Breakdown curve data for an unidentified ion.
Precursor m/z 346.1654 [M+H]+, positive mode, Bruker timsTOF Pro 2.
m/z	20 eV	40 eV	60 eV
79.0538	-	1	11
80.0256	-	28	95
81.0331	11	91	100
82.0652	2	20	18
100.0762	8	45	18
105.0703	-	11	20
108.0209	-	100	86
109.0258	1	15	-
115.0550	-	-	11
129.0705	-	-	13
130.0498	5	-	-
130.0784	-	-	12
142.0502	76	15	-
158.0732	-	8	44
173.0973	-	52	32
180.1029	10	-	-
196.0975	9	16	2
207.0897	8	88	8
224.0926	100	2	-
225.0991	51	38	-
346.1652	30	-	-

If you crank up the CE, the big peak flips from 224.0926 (C11H14NO4+) to 81.0331 (C5H5O+).
1. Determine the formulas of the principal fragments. 225.0991 C11H15NO4+; 224.0926 C11H14NO4+; 207.0897 C11H13NO3+; 196.0975 C10H14NO3+; 180.1029 C10H14NO2+; 173.0973 C12H13O+; 158.0732 C11H10O+; 142.0502 C6H8NO3+
2. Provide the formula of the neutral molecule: C19H23NO5
3. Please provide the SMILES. c1(OCc2ccc(C(=O)N3CC(O)CC3CO)o2)ccc(C)cc1C
